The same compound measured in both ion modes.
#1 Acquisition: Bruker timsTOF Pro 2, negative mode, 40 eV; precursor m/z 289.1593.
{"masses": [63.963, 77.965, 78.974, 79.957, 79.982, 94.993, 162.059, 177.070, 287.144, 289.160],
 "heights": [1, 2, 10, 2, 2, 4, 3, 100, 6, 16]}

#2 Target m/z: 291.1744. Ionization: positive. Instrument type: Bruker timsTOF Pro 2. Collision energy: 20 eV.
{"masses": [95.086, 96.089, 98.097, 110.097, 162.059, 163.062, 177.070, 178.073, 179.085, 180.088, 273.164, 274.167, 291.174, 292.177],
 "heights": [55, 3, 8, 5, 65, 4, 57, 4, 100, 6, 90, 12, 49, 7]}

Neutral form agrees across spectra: 290.1666 from 289.1593 as [M-H]-; 290.1671 from 291.1744 as [M+H]+.
{"formula": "C13H26N2O3S", "fragments": "from the [M+H]+ precursor, 273.164 C13H25N2O2S+; 179.085 C6H15N2O2S+; 177.070 C6H13N2O2S+; 162.059 C6H12NO2S+; 95.086 C7H11+", "smiles": "CC1(CO)CCCC1NS(=O)(=O)N1CCCCCC1"}
